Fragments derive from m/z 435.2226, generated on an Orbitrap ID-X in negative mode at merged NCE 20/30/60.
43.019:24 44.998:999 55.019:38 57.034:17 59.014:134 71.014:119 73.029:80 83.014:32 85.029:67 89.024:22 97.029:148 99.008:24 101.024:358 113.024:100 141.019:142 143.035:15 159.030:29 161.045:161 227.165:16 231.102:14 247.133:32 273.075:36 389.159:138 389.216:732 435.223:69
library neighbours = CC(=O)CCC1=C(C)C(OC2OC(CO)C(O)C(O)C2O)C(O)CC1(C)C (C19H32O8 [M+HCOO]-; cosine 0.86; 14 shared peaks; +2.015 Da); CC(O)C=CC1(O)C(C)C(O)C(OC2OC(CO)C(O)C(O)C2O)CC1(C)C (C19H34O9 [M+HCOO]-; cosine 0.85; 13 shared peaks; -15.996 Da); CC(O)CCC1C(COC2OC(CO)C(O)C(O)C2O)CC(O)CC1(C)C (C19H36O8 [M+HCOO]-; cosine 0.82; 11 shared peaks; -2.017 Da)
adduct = [M+HCOO]-
neutral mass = 390.2254
formula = C19H34O8
diagnostic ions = 113.024 = hexuronic-acid or hexose ring fragment, 59.014 = acetate or sugar cross-ring ion
class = Terpene glycosides
smiles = CC(O)C=CC1C(C)C(OC2OC(CO)C(O)C(O)C2O)C(O)CC1(C)C
